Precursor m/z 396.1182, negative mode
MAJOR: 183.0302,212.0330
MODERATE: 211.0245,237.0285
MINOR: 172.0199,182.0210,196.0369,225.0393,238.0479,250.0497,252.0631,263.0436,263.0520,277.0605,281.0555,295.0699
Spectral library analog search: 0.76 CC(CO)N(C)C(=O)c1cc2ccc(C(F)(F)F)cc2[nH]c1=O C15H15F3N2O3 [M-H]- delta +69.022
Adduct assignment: [M-H]-
Best-fit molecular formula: C18H18F3N3O4
For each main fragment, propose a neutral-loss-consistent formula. 277.0605 C14H8F3N2O-; 237.0285 C11H4F3N2O-; 212.0330 C10H5F3NO-; 183.0302 C9H4F3N-; 172.0199 C10H3FNO-
Contained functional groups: amide; methoxy; carbamate; benzene ring; pyridine; piperazine; trifluoromethyl
SMILES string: COC(=O)N1CCN(C(=O)c2cc3ccc(C(F)(F)F)cc3[nH]c2=O)CC1C
Which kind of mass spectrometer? Bruker timsTOF Pro 2
Which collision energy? 60 eV
Collision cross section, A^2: 192.1
